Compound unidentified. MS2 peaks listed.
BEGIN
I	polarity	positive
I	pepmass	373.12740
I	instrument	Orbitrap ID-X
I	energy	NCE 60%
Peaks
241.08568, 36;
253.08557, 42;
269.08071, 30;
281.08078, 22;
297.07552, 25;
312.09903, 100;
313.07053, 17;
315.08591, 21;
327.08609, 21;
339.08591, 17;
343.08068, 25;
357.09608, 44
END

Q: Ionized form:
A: [M+H]+
Q: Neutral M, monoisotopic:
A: 372.1209
Q: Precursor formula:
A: C20H21O7+
Q: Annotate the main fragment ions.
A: 357.09608 C19H17O7+; 343.08068 C18H15O7+; 339.08591 C19H15O6+; 327.08609 C18H15O6+; 315.08591 C17H15O6+; 312.09903 C18H16O5+; 297.07552 C17H13O5+; 281.08078 C17H13O4+
Q: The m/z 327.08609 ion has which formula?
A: C18H15O6+
Q: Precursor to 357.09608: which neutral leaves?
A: CH4
Q: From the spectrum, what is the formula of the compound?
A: C20H20O7
Q: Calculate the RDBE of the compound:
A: 11
Q: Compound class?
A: Phenylpropanoids and polyketides / Flavonoids
Q: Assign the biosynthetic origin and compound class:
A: Shikimates and Phenylpropanoids; Flavonoids
Q: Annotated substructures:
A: methoxy, benzene ring
Q: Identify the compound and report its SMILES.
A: COc1cc(OC)c2c(=O)c(OC)c(-c3ccc(OC)c(OC)c3)oc2c1
Q: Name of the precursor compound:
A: Quercetin pentamethyl ether
